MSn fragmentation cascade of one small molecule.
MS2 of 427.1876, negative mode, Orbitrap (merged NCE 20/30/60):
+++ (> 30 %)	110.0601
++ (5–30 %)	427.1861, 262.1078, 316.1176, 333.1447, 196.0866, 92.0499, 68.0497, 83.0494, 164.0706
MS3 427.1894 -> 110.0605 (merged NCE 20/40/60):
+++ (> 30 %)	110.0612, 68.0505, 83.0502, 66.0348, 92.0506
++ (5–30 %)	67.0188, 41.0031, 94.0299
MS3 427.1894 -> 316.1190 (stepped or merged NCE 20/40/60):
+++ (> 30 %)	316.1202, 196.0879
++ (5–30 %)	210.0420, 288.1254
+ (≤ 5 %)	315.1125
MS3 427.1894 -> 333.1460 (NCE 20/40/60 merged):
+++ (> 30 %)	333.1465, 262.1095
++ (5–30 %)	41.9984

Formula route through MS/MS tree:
C24H23N6O2- -(C18H15N5O)-> C6H8NO-
C24H23N6O2- -(C6H9NO)-> C18H14N5O-
C24H23N6O2- -(C6H6O)-> C18H17N6O-
Adduct:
[M-H]-
Suggest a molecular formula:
C24H24N6O2
Assigned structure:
Cc1ccc(CNC(=O)CCc2nnc3c4cc(-c5ccc(C)c(C)c5)nn4ccn23)o1
